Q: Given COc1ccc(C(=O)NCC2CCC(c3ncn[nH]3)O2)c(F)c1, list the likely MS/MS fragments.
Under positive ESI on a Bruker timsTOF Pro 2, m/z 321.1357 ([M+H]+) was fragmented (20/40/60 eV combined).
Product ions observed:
77.040 / 3
95.030 / 7 <C6H4F+>
110.017 / 9
134.072 / 3
152.083 / 9
153.036 / 100 <C8H6FO2+>
303.127 / 4 <C15H16FN4O2+>
321.136 / 43 <C15H18FN4O3+>
